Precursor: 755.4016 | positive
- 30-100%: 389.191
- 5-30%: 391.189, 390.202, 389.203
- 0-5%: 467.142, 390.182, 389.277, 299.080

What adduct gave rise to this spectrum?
[2M+Na]+
Based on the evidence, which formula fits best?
C21H26N4O2
Structural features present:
amide, tertiary amine, benzene ring, pyridine, piperazine
Proposed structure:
Cc1ccc(C(=O)N2CCN(CC(=O)Nc3c(C)cccc3C)CC2)cn1
MS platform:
Bruker timsTOF Pro 2
Collision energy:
40 eV
Collision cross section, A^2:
267.1
